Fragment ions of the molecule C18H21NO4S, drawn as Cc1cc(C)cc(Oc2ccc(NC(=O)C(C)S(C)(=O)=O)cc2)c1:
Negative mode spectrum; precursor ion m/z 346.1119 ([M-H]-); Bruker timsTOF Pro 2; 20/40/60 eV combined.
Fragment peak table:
m/z	63.962	78.985	91.993	107.017	346.112
abundance	2.4	32.1	13.9	100.0	35.4
assignment	O2S-	CH3O2S-	C2H4O2S-	C3H7O2S-	C18H20NO4S-
Collision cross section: 217.7
